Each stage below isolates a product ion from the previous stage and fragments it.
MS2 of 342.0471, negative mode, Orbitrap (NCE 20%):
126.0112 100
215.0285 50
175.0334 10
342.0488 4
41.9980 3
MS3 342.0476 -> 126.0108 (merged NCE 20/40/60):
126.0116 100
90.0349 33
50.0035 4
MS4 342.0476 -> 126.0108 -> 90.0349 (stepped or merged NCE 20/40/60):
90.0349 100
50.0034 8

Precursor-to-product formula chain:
C17H13ClN3OS- -(C11H8N2OS)-> C6H5ClN- -(ClH)-> C6H4N-
What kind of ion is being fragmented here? [M-H]-
Provide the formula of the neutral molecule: C17H14ClN3OS
Which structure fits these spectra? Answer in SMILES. O=C(NCc1ccnc(-c2cccs2)c1)Nc1ccccc1Cl
